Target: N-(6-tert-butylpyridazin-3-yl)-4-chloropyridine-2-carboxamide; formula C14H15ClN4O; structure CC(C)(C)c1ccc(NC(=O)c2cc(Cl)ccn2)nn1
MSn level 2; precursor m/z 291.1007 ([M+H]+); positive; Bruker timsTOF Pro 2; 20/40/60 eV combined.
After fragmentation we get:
[ion 291.1011: 100 C14H16ClN4O+, ion 111.9951: 59 C5H3ClN+, ion 178.0978: 52 C9H12N3O+, ion 114.0108: 23 C5H5ClN+, ion 163.0741: 16, ion 76.0179: 10 C5H2N+, ion 148.0508: 10, ion 139.9901: 7 C6H3ClNO+, ion 162.0666: 6 C8H8N3O+, ion 135.0431: 6, ion 122.0350: 4 C5H4N3O+, ion 153.1028: 3, ion 79.0413: 2 C5H5N+]
CCS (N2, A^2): 170.4
